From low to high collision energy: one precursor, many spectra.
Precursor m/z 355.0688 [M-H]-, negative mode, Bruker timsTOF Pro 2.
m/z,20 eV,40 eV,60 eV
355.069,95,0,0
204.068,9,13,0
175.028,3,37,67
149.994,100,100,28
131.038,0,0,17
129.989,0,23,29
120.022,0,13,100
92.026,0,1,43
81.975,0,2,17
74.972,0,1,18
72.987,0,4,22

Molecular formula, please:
C14H14F2N4O3S
Putative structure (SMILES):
CCOc1ccc(C(=O)NCC(=O)Nc2nnc(C(F)F)s2)cc1
Which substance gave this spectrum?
N-[5-(difluoromethyl)-1,3,4-thiadiazol-2-yl]-2-[(4-ethoxyphenyl)formamido]acetamide
